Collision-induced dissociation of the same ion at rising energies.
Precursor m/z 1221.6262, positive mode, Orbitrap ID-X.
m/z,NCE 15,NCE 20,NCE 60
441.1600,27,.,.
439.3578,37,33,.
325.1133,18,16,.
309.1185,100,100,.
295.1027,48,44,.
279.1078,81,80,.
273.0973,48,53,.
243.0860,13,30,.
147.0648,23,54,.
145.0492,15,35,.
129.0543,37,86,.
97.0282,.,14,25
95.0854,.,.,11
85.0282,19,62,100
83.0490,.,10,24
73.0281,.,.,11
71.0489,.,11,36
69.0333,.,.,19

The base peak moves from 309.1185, C12H21O9+, at the lowest energy to 85.0282, C4H5O2+, at the highest.
Which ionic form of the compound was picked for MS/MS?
[M+H]+
Candidate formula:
C59H96O26
Biosynthetic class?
Terpenoids / Triterpenoids
Predicted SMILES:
CC1OC(OC2C(CO)OC(OCC3OC(OC(=O)C45CCC(C)(C)CC4C4=CCC6C7(C)CCC(OC8OCC(O)C(O)C8OC8OC(CO)C(O)C(O)C8O)C(C)(C)C7CCC6(C)C4(C)CC5)C(O)C(O)C3O)C(O)C2O)C(O)C(O)C1O
Structure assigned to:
Ciwujianoside A1
What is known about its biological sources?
Eleutherococcus senticosus, Anemone flaccida and others
